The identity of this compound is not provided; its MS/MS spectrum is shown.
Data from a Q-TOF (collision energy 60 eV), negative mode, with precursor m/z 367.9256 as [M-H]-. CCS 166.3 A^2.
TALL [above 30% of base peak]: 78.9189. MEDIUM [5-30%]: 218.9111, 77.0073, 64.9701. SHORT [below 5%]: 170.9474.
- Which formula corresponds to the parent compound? C10H12BrNO5S2
- SMILES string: CS(=O)CCNS(=O)(=O)c1cc(Br)cc(C(=O)O)c1
